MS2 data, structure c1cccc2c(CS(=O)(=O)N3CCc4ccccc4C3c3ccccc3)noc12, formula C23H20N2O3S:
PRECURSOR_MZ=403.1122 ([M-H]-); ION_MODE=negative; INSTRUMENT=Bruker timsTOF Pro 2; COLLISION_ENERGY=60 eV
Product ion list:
dominant	118.0289 [C7H4NO-] 130.0657 [C9H8N-]
intermediate	64.9701 [HO2S-] 77.0398 [C6H5-] 102.0339 [C7H4N-] 130.0291 [C8H4NO-] 130.0700 132.0470 [C8H6NO-]
